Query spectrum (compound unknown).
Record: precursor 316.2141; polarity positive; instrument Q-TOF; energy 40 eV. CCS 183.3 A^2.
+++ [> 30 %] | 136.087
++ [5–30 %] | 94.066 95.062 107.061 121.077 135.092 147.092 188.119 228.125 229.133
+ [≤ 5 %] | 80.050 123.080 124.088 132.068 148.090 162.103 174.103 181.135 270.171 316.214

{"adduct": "[M+H]+", "formula": "C17H25N5O", "groups": "aniline nitrogen; pyrrolidine; pyrazole; pyrimidine", "smiles": "CCOCC1CN(c2ncc(C)c(C)n2)CC1c1cnn(C)c1"}
